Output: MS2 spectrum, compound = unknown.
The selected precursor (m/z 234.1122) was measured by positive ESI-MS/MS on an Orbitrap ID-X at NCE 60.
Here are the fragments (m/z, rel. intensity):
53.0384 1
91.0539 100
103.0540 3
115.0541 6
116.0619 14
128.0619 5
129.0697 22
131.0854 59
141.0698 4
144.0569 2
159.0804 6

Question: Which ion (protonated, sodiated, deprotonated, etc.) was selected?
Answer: [M+H]+
Question: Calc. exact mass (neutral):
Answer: 233.1052
Question: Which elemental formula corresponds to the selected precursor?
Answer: C13H16NO3+
Question: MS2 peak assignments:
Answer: 131.0854 C10H11+; 129.0697 C10H9+; 91.0539 C7H7+
Question: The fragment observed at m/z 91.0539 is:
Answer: C7H7+
Question: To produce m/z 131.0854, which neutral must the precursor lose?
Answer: C3H5NO3
Question: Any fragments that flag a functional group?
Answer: 91.0539 = benzyl/tropylium
Question: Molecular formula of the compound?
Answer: C13H15NO3
Question: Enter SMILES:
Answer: CN1CCC(Cc2ccccc2)(C(=O)O)C1=O
